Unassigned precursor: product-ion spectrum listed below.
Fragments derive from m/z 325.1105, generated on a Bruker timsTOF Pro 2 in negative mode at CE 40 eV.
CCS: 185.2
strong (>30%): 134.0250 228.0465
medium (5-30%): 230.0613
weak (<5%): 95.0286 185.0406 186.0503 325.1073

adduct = [M-H]-
fragments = 228.0465 C13H7FNO2-, 134.0250 C7H4NO2-
formula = C17H15FN4O2
rdbe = 12
groups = amide; benzene ring; aryl fluoride
smiles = c1ccc(C(=O)Nc2cccc(OCCn3cncn3)c2)cc1F
name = 3-fluoro-N-{3-[2-(1H-1,2,4-triazol-1-yl)ethoxy]phenyl}benzamide
